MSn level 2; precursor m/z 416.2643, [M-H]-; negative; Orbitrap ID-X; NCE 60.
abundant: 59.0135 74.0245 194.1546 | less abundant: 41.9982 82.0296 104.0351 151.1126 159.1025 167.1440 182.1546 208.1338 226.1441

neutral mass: 417.2727
precursor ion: C21H38NO7-
diagnostic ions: 74.0245 = glycinate; 59.0135 = acetate or sugar cross-ring ion; 41.9982 = cyanate
formula: C21H39NO7
class: Organic acids and derivatives > Carboxylic acids and derivatives > Amino acids, peptides, and analogues
smiles: CC(C)CCCCC(CC(=O)NC(CO)C(=O)O)OC(=O)CC(O)CCC(C)C
